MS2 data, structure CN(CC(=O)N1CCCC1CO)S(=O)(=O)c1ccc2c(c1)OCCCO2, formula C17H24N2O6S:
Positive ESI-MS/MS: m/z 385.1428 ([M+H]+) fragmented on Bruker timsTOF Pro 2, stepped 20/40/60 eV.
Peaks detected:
strong (>30%): 385.143 [C17H25N2O6S+] 149.061 [C9H9O2+] 213.023 [C9H9O4S+] 107.013 [C6H3O2+] 256.065 [C11H14NO4S+]
medium (5-30%): 84.081 [C5H10N+] 165.055 155.119 [C8H15N2O+] 112.076 [C6H10NO+] 177.066 314.106 77.039 [C6H5+] 91.055 [C7H7+] 215.021
weak (<5%): 93.070 [C7H9+] 121.029 [C7H5O2+] 93.034 [C6H5O+] 367.131 [C17H23N2O5S+] 102.091 [C5H12NO+]
Collision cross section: 190.5
